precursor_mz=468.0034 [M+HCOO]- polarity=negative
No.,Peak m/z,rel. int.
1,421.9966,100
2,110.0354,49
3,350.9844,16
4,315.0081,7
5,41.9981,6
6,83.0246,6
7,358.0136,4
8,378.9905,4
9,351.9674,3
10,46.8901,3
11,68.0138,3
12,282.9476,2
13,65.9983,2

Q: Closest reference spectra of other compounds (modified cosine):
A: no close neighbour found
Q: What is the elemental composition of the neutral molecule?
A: C17H12Cl3N5O2
Q: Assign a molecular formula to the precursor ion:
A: C18H13Cl3N5O4-
Q: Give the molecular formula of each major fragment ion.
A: 421.9966 C17H11Cl3N5O2-, 350.9844 C17H5Cl2N4O-, 110.0354 C4H4N3O-
Q: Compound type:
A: Benzenoids > Benzene and substituted derivatives > Benzophenones
Q: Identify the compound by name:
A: Carboxyamidotriazole
Q: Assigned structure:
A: NC(=O)c1nnn(Cc2cc(Cl)c(C(=O)c3ccc(Cl)cc3)c(Cl)c2)c1N
Q: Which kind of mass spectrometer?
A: Orbitrap ID-X
Q: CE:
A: merged NCE 15/20/60
